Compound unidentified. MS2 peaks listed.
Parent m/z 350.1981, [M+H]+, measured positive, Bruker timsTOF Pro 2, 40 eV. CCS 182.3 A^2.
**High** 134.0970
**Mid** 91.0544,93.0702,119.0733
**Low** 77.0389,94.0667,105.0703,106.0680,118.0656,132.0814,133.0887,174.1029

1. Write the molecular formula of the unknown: C20H23N5O
2. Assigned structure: C(NC(=O)Nc1nn(C)cc1-c1ccccc1)c1cccc(N(C)C)c1
